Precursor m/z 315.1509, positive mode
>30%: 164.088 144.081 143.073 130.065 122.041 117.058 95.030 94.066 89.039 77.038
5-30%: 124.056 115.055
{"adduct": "[M+H]+", "formula": "C18H19FN2O2", "fragments": "164.088 C10H11FN+, 144.081 C10H10N+, 143.073 C10H9N+, 130.065 C9H8N+, 122.041 C7H5FN+, 95.030 C6H4F+, 89.039 C7H5+, 77.038 C6H5+", "groups": "lactam, alcohol, aniline nitrogen, benzene ring, aryl fluoride", "smiles": "O=C1C(Nc2cccc(CO)c2)CCCN1c1ccccc1F", "instrument": "Bruker timsTOF Pro 2", "collision_energy": "60 eV", "ccs": "177.6"}
